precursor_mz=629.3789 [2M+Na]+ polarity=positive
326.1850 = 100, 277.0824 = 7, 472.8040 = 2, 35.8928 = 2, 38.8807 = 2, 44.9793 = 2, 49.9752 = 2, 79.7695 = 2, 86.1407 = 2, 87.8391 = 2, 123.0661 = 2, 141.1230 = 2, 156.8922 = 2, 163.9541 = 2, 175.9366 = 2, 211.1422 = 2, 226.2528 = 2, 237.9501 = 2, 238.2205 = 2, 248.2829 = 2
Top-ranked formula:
C17H25N3O2
Annotated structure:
COC(=O)c1cc(C)nc(N2CCCCC2C2CCCC2)n1
What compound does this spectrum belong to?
methyl 2-(2-cyclopentylpiperidin-1-yl)-6-methylpyrimidine-4-carboxylate
MS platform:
Bruker timsTOF Pro 2
Energy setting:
60 eV
Collision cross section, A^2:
247.7
